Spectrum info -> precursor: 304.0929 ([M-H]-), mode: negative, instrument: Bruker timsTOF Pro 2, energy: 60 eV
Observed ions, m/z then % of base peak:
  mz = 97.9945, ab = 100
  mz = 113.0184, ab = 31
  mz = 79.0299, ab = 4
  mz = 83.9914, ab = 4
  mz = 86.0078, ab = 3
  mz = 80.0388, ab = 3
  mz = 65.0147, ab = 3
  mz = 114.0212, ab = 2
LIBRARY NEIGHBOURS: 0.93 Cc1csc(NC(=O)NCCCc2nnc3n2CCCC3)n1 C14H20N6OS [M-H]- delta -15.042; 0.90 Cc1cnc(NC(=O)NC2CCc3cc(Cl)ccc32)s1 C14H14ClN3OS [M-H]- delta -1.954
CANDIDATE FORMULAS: C7H18ClF2N7S (+0.3 ppm), C15H16FN3OS (+1.2 ppm), C8H20ClN3O7 (+3.9 ppm), C10H16F5N3S (+5.5 ppm), C10H22F2NO3PS (-8.0 ppm); 46 CHNOPSFCl formulas within 10 ppm
FORMULA: C15H16FN3OS
RDBE: 9
GROUPS: urea; benzene ring; thiazole; aryl fluoride
SMILES: Cc1cnc(NC(=O)NC2CCCc3cc(F)ccc32)s1
